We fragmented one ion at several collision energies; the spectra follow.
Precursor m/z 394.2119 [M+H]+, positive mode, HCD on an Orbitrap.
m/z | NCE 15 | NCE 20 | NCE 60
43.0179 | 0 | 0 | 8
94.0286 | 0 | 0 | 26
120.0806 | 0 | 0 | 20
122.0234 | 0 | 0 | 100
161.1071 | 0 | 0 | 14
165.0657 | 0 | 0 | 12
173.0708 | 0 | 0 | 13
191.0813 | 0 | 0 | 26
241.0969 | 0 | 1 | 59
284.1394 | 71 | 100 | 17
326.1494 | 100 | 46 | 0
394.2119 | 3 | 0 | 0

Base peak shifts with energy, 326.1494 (C18H20N3O3+) first, then 122.0234 (C6H4NO2+) at the top of the ramp.
Assign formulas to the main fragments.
326.1494 C18H20N3O3+, 284.1394 C16H18N3O2+, 241.0969 C14H13N2O2+, 191.0813 C10H11N2O2+, 173.0708 C10H9N2O+, 165.0657 C8H9N2O2+, 161.1071 C10H13N2+, 122.0234 C6H4NO2+
What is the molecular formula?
C23H27N3O3
What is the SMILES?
CC(=O)c1ccc(N2CCN(C(=O)c3ccnc(OC4CCCC4)c3)CC2)cc1
